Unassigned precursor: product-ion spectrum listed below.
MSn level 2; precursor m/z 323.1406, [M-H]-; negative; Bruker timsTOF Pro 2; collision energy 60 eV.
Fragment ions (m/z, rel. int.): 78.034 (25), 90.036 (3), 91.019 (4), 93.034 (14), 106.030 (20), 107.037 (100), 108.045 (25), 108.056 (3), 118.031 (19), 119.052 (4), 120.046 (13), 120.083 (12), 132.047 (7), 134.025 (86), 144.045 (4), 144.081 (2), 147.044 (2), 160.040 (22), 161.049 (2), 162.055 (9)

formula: C19H20N2O3
groups: amide; lactam; phenol; benzene ring
smiles: CCc1ccc(N2CC(C(=O)Nc3ccc(O)cc3)CC2=O)cc1
